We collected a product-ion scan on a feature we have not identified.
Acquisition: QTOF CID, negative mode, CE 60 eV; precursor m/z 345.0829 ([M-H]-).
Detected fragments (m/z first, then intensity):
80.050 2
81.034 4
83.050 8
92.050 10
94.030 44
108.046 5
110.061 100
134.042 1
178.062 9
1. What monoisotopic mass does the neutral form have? 346.0900
2. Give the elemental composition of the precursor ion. C16H14FN4O2S-
3. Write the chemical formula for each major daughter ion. 110.061 C6H8NO-; 94.030 C5H4NO-; 92.050 C6H6N-
4. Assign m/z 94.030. C5H4NO-
5. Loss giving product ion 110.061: C10H6FN3OS
6. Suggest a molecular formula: C16H15FN4O2S
7. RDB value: 11
8. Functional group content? urea; benzene ring; furan; aryl fluoride
9. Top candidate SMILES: CN(Cc1ccco1)C(=O)Nc1nnc(Cc2cccc(F)c2)s1
